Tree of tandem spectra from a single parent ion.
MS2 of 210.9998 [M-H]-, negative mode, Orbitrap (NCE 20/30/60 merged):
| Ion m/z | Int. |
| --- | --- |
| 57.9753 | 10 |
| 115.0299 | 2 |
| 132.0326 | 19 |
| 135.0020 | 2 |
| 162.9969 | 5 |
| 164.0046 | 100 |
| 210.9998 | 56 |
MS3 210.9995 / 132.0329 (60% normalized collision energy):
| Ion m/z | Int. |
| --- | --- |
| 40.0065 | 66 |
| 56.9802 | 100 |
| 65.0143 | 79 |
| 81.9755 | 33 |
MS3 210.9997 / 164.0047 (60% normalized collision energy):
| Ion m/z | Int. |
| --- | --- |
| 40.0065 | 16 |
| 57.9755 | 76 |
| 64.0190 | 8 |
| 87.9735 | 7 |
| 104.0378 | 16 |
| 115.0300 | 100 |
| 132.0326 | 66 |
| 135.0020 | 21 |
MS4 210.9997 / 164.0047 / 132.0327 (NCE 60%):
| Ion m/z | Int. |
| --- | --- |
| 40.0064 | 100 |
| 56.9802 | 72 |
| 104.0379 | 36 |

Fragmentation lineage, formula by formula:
C8H7N2OS2-, minus CH3S gives C7H4N2OS-, minus S gives C7H4N2O-
From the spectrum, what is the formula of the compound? C8H8N2OS2
Top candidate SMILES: CSC1=N[S+]([O-])c2ccccc2N1
